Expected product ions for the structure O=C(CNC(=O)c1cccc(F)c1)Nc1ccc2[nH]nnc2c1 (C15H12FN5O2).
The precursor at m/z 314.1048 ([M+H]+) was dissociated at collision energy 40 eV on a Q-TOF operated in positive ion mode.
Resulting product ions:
80.049 60
95.029 213 "C6H4F+"
107.061 50
123.024 999 "C7H4FO+"
135.067 345 "C6H7N4+"
147.067 29 "C7H7N4+"
Ion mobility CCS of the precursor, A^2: 180.4
